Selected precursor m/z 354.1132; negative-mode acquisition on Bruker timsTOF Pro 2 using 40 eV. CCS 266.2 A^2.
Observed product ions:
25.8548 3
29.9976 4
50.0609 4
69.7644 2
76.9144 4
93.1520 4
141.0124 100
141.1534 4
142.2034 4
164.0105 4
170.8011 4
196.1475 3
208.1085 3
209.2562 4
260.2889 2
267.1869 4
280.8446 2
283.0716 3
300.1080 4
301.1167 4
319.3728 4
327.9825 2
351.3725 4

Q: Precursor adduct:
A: [M-H]-
Q: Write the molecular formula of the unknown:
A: C17H22ClNO5
Q: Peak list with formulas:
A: 141.0124 C7H6ClO-
Q: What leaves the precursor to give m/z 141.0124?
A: C10H15NO4
Q: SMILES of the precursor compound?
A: Cc1cc(Cl)ccc1OC(C)C(=O)N(CC(=O)O)C1CCOCC1
Q: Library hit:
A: 2-[2-(4-chloro-2-methylphenoxy)-N-(oxan-4-yl)propanamido]acetic acid
